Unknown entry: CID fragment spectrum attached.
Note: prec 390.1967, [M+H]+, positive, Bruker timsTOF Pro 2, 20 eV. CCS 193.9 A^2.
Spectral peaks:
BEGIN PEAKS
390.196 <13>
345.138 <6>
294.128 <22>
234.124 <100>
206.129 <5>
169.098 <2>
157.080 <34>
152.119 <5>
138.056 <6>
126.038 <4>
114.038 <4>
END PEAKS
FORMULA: C19H27N5O2S
SMILES: CCN1C(=O)CC(C(=O)N(C)CCc2ncc(C)s2)C1c1cnn(C)c1C
